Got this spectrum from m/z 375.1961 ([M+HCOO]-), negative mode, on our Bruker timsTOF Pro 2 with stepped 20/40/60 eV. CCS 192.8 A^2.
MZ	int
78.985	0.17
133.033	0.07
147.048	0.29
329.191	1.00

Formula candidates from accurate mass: C16H30N2O3S (+0.6 ppm), C13H29ClF2N4O (-5.7 ppm), C12H26N8OS (+8.7 ppm); 22 CHNOPSFCl formulas within 10 ppm
Which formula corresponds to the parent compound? C16H30N2O3S
Observed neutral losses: CH2O2 (formic acid from the adduct) to 329.191
Double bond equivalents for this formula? 3
Tentative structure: C(C1CCC1)S(=O)(=O)CCNC(=O)N1CCC(C(C)C)CC1
Compound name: N-(2-cyclobutylmethanesulfonylethyl)-4-(propan-2-yl)piperidine-1-carboxamide
